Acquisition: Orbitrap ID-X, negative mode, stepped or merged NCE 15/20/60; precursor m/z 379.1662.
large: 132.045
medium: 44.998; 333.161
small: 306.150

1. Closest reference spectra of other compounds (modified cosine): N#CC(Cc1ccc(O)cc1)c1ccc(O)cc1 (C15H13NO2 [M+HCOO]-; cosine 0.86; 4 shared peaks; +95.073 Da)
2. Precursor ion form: [M+HCOO]-
3. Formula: C21H22N2O2
4. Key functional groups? amide; nitrile; benzene ring
5. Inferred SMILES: N#CCc1ccc(OCc2cccc(NC(=O)C3CCCC3)c2)cc1
